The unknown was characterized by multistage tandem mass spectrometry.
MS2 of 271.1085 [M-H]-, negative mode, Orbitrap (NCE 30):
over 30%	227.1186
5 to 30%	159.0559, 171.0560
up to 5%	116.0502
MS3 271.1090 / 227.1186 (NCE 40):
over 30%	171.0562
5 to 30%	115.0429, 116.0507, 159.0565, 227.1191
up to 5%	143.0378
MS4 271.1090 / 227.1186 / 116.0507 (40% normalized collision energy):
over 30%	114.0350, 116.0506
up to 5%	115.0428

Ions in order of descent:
C15H15N2O3-, minus CO2 gives C14H15N2O-, minus C6H9NO gives C8H6N-
FORMULA	C15H16N2O3
SMILES	O=C(O)CC1CCCN1C(=O)c1ccc2cc[nH]c2c1
